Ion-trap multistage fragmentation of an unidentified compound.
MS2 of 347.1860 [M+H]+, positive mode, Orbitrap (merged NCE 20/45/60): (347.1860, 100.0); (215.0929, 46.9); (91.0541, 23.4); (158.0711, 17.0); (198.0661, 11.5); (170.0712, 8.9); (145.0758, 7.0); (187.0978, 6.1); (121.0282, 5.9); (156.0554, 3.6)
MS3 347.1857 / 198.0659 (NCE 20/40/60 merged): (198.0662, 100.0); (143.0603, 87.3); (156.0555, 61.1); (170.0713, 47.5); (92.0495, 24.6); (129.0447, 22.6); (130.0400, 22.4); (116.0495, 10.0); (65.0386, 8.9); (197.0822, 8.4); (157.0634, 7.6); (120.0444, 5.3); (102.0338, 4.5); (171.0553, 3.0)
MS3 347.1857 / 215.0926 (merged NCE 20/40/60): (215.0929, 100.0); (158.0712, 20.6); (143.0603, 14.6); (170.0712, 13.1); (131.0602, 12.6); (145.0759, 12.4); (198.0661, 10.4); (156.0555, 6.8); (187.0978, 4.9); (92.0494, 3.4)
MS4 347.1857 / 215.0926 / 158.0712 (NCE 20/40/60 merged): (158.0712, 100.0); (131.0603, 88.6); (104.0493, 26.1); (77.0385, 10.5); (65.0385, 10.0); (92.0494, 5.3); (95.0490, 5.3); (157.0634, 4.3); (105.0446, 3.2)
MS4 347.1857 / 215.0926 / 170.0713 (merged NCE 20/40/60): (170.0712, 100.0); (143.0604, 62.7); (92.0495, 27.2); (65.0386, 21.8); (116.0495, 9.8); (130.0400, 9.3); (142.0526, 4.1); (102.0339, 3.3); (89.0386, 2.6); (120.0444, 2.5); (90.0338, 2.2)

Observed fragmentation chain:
C21H23N4O+, minus C10H15N gives C11H8N3O+
C21H23N4O+, minus C10H12 gives C11H11N4O+, minus C2H3NO gives C9H8N3+
C21H23N4O+, minus C10H12 gives C11H11N4O+, minus CH3NO gives C10H8N3+
formula	C21H22N4O
smiles	c1(C2=C(O)CN(C(C)CCc3ccccc3)C2=N)nc2ccccc2[nH]1
